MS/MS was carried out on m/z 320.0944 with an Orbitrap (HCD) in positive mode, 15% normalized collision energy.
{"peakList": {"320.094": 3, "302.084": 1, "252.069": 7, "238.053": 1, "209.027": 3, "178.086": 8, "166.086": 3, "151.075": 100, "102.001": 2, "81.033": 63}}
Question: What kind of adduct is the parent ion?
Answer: [M+H]+
Question: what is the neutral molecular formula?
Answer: C16H17NO4S
Question: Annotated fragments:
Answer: 252.069 C12H14NO3S+; 209.027 C10H9O3S+; 178.086 C10H12NO2+; 151.075 C9H11O2+; 81.033 C5H5O+
Question: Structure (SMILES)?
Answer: c1c(OC)ccc(OC)c1C1SCC(=O)N1Cc1ccco1
